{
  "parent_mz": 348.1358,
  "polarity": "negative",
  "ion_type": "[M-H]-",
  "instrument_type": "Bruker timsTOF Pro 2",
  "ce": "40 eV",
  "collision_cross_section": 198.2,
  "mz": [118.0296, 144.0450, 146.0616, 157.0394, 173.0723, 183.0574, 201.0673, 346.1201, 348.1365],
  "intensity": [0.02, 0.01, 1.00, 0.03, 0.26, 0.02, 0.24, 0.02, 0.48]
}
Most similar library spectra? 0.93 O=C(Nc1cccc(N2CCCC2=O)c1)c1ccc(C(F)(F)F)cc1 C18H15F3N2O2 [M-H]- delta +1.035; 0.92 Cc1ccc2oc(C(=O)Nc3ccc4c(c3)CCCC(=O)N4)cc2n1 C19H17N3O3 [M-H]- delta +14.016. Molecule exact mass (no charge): 349.1426. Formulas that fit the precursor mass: C20H19N3O3 (+1.2 ppm), C14H25Cl2N5O (-1.5 ppm), C14H24ClN3O5 (+7.5 ppm); 64 CHNOPSFCl formulas within 10 ppm. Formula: C20H19N3O3. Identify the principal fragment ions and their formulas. 201.0673 C11H9N2O2-; 173.0723 C10H9N2O-; 157.0394 C9H5N2O-; 146.0616 C9H8NO-. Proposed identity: 2-oxo-N-[4-(2-oxopyrrolidin-1-yl)phenyl]-1,2,3,4-tetrahydroquinoline-6-carboxamide. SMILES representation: C1Cc2cc(C(=O)Nc3ccc(N4CCCC4=O)cc3)ccc2NC1=O.
